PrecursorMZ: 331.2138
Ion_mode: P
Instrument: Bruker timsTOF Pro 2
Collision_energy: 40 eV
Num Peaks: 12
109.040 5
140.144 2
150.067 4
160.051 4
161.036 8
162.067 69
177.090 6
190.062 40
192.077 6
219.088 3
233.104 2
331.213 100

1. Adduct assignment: [M+H]+
2. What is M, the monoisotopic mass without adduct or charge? 330.2056
3. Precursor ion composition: C18H27N4O2+
4. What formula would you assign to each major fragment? 192.077 C9H10N3O2+; 190.062 C9H8N3O2+; 162.067 C8H8N3O+; 161.036 C8H5N2O2+; 160.051 C8H6N3O+
5. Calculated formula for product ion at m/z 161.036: C8H5N2O2+
6. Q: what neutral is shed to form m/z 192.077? C9H17N
7. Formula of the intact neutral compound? C18H26N4O2
8. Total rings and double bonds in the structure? 8
9. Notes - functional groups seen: amide, methoxy, pyrrolidine, imidazole
10. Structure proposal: COc1ccc2nc(C)c(C(=O)N3CCC(CC(C)(C)C)C3)n2n1
11. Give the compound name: 3-(2,2-dimethylpropyl)-1-{6-methoxy-2-methylimidazo[1,2-b]pyridazine-3-carbonyl}pyrrolidine
